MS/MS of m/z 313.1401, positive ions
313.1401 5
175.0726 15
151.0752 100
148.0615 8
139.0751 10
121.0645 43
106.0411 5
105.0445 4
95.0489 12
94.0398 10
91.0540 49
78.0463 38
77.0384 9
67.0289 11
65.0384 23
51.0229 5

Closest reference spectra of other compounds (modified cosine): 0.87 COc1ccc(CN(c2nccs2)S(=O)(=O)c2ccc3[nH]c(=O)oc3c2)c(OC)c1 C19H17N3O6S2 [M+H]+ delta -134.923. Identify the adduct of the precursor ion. [M+H]+. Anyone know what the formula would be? C15H16N6O2. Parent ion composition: C15H17N6O2+. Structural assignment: COc1ccc(CNc2cc(-n3cncn3)ncn2)c(OC)c1. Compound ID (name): N-[(2,4-dimethoxyphenyl)methyl]-6-(1H-1,2,4-triazol-1-yl)pyrimidin-4-amine. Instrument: Orbitrap ID-X, MSn scans merged into one pseudo-MS2. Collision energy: merged NCE 15/20/40/60.
